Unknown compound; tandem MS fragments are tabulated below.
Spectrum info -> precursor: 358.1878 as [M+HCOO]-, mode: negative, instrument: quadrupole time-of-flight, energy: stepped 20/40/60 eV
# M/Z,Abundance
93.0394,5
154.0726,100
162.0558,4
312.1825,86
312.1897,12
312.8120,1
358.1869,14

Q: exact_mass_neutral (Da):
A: 313.1903
Q: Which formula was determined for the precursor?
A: C18H24N5O3-
Q: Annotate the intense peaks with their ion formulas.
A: 312.1825 C17H22N5O-, 154.0726 C5H8N5O-
Q: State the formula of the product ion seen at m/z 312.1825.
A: C17H22N5O-
Q: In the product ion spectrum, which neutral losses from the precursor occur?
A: CH2O2 (formic acid from the adduct) to 312.1825
Q: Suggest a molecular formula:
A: C17H23N5O
Q: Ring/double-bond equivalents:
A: 9
Q: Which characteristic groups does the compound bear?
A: urea; benzene ring
Q: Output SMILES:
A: Cn1ncnc1CNC(=O)NC1(Cc2ccccc2)CCCC1
